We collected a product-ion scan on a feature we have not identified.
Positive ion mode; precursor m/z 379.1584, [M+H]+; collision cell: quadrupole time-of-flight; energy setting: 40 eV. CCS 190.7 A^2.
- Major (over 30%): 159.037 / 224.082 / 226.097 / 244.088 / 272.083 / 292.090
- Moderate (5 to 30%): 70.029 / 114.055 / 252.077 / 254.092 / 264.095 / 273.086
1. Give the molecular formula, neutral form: C18H20F2N4O3
2. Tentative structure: Cc1ccc(NC(=O)c2cn(C)nc2C(F)F)cc1C(=O)N1CCOCC1
